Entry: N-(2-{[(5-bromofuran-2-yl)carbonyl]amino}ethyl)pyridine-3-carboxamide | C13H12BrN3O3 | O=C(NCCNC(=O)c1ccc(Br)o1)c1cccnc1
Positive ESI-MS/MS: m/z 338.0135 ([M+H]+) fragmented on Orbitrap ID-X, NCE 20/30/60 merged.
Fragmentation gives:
106.0286 (100)
338.0128 (70)
172.9233 (68)
78.0337 (67)
149.0708 (66)
215.9654 (62)
214.9813 (52)
96.0443 (10)
